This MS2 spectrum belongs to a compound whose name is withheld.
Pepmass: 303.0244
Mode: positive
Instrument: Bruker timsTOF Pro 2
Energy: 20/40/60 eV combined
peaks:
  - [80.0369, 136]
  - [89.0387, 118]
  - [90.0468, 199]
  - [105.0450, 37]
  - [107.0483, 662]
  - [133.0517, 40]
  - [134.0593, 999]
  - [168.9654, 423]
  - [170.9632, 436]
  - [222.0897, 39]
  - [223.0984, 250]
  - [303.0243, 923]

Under [M+H]+, neutral M equals 303.0244 - 1.0073 = 302.0171 Da.
Allowing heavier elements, C13H11BrN4 fits at +1.4 ppm (RDBE 10).
Breaking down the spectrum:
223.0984 C13H11N4+, loss of hydrogen bromide (BrH)
222.0897 C13H10N4+, loss of BrH2
168.9654 C7H6Br+, loss of C6H6N4
134.0593 C6H6N4+, loss of C7H6Br
133.0517 C6H5N4+, loss of C7H7Br
90.0468 C7H6+, loss of C6H6BrN4
89.0387 C7H5+, loss of C6H7BrN4
Here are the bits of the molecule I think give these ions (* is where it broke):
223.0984 *c1ccccc1CNc1cnc2[nH]ncc2c1
222.0897 *c1ccccc1CNc1cnc2[nH]ncc2c1
168.9654 *Cc1ccccc1Br
134.0593 *Nc1cnc2[nH]ncc2c1
Solution: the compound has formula C13H11BrN4 and SMILES n1cc(NCc2ccccc2Br)cc2cn[nH]c12.
